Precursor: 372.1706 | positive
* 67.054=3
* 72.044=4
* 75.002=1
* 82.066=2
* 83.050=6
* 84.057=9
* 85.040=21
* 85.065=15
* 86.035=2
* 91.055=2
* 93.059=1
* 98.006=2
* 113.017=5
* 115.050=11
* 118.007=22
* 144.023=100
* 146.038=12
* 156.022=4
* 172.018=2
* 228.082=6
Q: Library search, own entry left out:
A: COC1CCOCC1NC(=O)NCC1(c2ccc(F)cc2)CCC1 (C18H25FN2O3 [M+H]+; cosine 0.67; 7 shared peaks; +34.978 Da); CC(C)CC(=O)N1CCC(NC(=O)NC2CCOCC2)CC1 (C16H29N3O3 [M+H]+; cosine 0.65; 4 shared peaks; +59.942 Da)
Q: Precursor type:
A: [M+H]+
Q: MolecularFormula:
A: C15H25N5O4S
Q: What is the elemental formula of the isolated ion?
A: C15H26N5O4S+
Q: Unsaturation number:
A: 6
Q: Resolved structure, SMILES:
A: n1[nH]c(=O)n(CC2CCCO2)c1SC(C)C(=O)NC(=O)NC(C)(C)C
Q: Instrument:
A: Bruker timsTOF Pro 2
Q: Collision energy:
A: 60 eV
Q: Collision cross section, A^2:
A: 180.3
